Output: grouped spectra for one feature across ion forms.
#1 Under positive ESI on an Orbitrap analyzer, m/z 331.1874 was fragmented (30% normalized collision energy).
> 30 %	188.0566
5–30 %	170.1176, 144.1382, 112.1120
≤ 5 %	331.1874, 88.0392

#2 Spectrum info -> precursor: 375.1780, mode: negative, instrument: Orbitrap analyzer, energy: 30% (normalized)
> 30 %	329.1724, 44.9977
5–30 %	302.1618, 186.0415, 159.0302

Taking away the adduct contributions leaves 330.1801 from 331.1874 as [M+H]+; 330.1798 from 375.1780 as [M+HCOO]-.
- Composition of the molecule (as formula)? C16H22N6O2
- Major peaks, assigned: from the [M+HCOO]- precursor, 329.1724 C16H21N6O2-; 302.1618 C15H20N5O2-; 186.0415 C8H4N5O-
- Tentative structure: COCC1(C)CCN(C(=O)Nc2cnn(-c3ncccn3)c2)CC1
